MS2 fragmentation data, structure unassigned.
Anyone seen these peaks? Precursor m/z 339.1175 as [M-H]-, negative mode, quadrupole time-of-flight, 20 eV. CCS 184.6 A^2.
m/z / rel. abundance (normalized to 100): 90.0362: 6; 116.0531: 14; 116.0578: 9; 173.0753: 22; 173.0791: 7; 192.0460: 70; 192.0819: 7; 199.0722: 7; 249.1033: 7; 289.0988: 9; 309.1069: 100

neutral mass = 340.1257
precursor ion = C16H20FN2O3S-
fragments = 309.1069 C15H18FN2O2S-; 173.0753 C7H13N2OS-; 116.0578 C4H8N2O2-; 116.0531 C5H10NS-
neutral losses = CH2O (formaldehyde) to 309.1069
formula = C16H21FN2O3S
rdbe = 7
groups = amide, alcohol, thioether, benzene ring, aryl fluoride
smiles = OCC(NC(=O)Cc1ccc(F)cc1)C(=O)N1CCCSCC1
